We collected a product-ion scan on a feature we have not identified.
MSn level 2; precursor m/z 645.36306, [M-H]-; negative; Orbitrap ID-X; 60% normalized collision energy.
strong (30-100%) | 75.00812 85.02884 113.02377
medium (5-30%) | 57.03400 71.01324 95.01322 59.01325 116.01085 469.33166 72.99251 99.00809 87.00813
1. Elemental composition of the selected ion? C36H53O10-
2. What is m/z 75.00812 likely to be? C2H3O3-
3. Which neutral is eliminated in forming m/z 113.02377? C31H48O7
4. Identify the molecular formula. C36H54O10
5. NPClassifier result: Terpenoids > Triterpenoids
6. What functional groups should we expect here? carboxylic acid, ketone, alcohol, glycoside
7. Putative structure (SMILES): CC1(C(=O)O)CCC2(C)CCC3(C)C(=CC(=O)C4C5(C)CCC(OC6OC(C(=O)O)C(O)C(O)C6O)C(C)(C)C5CCC43C)C2C1
8. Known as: Monoglucuronylglycyrrhetinic acid
9. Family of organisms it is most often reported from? Fabaceae
